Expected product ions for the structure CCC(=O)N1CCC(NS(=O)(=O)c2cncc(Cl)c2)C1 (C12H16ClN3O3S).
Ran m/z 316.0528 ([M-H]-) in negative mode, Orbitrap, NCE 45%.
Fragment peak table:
>30% at m/z 63.962 [O2S-], 64.970 [HO2S-], 86.061 [C4H8NO-], 111.996 [C5H3ClN-], 127.006, 139.087 [C7H11N2O-], 175.957 [C5H3ClNO2S-], 190.968 [C5H4ClN2O2S-], 196.064, 260.026 [C9H11ClN3O2S-].
5-30% at m/z 127.990, 141.103 [C7H13N2O-], 151.006, 158.955 [C5H2ClNOS-], 167.038, 168.033, 205.065 [C7H13N2O3S-], 224.059, 231.000 [C8H8ClN2O2S-], 316.053 [C12H15ClN3O3S-].
